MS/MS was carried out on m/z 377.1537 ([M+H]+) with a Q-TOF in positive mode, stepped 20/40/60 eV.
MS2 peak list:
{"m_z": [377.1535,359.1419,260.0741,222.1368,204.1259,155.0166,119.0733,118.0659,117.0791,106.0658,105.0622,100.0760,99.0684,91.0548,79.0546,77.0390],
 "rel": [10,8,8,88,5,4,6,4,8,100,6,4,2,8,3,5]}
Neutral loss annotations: H2O (water) to 359.1419
Give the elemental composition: C19H24N2O4S
Best-matching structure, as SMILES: Cc1ccc(S(=O)(=O)N(CCC(=O)NCC(C)O)c2ccccc2)cc1
